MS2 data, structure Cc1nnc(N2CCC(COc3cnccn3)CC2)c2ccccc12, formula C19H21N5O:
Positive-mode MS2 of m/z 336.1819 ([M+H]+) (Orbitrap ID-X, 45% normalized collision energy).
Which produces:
M/Z, RA [%]
160.0868, 2
172.0868, 33
186.1025, 5
212.1182, 6
240.1493, 100
336.1817, 4
